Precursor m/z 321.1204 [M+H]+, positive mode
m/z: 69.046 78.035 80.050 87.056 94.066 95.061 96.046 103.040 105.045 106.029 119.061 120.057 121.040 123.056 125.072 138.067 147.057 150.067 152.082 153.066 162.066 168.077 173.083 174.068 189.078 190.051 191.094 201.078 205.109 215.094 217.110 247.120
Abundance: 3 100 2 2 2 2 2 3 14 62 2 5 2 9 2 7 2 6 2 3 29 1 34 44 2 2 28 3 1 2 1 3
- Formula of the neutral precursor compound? C14H16N4O5
- What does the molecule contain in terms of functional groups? carboxylic acid, amide, methoxy, pyridine
- Report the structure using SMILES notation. COC(C)(C(=O)O)C(=O)NCCc1noc(-c2ccccn2)n1
- Which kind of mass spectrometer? Bruker timsTOF Pro 2
- Energy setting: 40 eV
- CCS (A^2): 165.6
